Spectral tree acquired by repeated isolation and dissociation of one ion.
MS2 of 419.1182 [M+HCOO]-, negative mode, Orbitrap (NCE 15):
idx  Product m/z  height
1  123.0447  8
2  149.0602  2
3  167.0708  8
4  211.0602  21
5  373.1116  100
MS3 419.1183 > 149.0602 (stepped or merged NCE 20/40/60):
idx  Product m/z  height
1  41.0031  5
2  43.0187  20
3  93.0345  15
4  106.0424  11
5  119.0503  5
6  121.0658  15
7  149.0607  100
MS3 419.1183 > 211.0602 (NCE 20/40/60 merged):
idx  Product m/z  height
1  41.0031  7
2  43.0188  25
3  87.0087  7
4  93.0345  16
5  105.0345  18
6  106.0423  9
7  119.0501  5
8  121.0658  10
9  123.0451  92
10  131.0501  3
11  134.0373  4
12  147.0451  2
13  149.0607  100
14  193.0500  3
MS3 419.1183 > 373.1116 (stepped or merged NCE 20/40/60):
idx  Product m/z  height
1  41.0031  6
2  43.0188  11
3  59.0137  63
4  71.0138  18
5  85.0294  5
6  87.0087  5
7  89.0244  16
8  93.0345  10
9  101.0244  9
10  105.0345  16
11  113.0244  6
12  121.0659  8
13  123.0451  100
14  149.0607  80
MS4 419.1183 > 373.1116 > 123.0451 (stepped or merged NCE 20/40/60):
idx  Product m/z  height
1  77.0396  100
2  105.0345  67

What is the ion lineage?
C17H23O12- -(C8H14O10)-> C9H9O2-
C17H23O12- -(C7H12O7)-> C10H11O5-
C17H23O12- -(CH2O2)-> C16H21O10- -(C9H14O8)-> C7H7O2-
formula: C16H22O10
class: Lipids and lipid-like molecules > Prenol lipids > Terpene glycosides
smiles: O=C(O)C1=COC(OC2OC(CO)C(O)C(O)C2O)C2C(CO)=CCC12
name: Geniposidic acid
